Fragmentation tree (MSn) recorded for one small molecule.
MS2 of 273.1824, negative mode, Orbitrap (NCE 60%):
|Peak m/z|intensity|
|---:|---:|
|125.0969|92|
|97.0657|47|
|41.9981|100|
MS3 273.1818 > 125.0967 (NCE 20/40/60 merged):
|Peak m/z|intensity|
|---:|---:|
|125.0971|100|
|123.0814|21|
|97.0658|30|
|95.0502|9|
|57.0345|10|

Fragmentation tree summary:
C13H25N2O4- -(C5H12N2O3)-> C8H13O-
1. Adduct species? [M-H]-
2. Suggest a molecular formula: C13H26N2O4
3. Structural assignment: O=C(CCCCCCCC(=O)NCCO)NCCO
4. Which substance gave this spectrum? Adelmidrol
